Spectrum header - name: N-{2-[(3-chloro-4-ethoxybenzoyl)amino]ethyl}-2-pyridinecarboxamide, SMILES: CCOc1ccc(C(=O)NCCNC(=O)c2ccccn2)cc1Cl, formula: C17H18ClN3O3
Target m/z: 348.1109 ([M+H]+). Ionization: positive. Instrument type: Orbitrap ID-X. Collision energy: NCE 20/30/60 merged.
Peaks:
44.0493 21 C2H6N+
98.9992 49 C5H4Cl+
124.0390 24
148.0867 393 C8H10N3+
149.0707 70 C8H9N2O+
154.9891 999 C7H4ClO2+
183.0206 756 C9H8ClO2+
198.0314 23 C9H9ClNO2+
226.0630 59 C11H13ClNO2+
330.1003 47 C17H17ClN3O2+
348.1107 110 C17H19ClN3O3+
